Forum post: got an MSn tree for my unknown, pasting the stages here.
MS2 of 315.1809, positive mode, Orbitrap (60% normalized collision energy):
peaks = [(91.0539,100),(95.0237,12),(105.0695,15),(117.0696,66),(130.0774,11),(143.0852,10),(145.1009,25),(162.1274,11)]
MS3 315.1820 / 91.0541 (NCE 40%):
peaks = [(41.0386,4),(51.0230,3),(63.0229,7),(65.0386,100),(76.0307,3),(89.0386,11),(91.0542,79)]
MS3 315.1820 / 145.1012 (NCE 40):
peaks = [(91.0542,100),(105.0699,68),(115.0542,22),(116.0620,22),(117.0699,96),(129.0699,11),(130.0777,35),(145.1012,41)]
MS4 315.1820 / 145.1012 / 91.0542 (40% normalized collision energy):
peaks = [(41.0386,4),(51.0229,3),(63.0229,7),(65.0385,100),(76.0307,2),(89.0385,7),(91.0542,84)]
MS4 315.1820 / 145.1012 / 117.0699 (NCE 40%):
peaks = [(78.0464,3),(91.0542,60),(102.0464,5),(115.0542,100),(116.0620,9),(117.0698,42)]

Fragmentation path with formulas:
C17H23N4O2+, minus C10H16N4O2 gives C7H7+
C17H23N4O2+, minus C6H10N4O2 gives C11H13+, minus C4H6 gives C7H7+
C17H23N4O2+, minus C6H10N4O2 gives C11H13+, minus C2H4 gives C9H9+
Question: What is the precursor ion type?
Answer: [M+H]+
Question: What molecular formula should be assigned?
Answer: C17H22N4O2
Question: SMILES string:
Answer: COc1nn(C)cc1NC(=O)N1CCC(Cc2ccccc2)C1
